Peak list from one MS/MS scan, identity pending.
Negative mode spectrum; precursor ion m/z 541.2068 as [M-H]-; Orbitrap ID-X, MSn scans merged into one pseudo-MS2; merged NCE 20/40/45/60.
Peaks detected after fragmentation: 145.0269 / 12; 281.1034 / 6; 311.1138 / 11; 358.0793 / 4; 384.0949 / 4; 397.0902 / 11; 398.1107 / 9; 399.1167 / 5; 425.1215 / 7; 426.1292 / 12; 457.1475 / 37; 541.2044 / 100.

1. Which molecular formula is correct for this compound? C28H29F3N4O4
2. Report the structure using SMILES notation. Cc1ncc(NC(=O)c2cccc(C(F)(F)F)c2)cc1-c1cnc(OC2CCOCC2)c(N2CCOCC2)c1
